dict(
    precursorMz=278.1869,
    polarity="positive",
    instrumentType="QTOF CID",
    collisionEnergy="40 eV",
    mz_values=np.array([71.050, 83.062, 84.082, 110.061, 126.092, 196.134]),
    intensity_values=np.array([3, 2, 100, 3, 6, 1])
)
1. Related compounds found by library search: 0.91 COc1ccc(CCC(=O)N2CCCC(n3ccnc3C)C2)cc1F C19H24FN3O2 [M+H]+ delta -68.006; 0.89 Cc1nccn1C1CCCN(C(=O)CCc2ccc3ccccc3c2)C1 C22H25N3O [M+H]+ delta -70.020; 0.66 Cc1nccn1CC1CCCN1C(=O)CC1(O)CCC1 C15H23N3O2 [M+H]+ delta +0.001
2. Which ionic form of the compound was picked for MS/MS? [M+H]+
3. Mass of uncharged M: 277.1790
4. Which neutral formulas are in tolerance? C8H23N9S (-0.3 ppm), C15H23N3O2 (+2.2 ppm), C13H28NO3P (-3.8 ppm), C10H24ClN7 (+5.2 ppm), C8H20FN9O (+7.7 ppm); 7 CHNOPSFCl formulas within 10 ppm
5. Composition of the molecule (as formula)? C15H23N3O2
6. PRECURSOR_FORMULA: C15H24N3O2+
7. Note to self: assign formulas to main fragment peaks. 126.092 C7H12NO+, 84.082 C5H10N+
8. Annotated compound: 1-[3-(2-methyl-1H-imidazol-1-yl)piperidin-1-yl]-2-(oxolan-2-yl)ethan-1-one
9. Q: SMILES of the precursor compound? Cc1nccn1C1CCCN(C(=O)CC2CCCO2)C1
